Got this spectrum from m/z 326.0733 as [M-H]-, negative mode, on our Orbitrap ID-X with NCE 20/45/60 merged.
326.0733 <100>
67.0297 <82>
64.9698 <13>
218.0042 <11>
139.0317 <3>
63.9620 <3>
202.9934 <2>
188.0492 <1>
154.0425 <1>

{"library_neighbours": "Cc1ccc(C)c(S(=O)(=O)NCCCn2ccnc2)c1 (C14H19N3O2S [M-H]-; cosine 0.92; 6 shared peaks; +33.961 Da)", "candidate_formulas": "C14H18ClN3O2S (-0.8 ppm), C11H21NO6S2 (-1.4 ppm), C15H10F5N3 (+3.3 ppm); 35 CHNOPSFCl formulas within 5 ppm", "formula": "C14H18ClN3O2S", "smiles": "Cc1cc(S(=O)(=O)NCCCn2ccnc2)c(C)cc1Cl"}
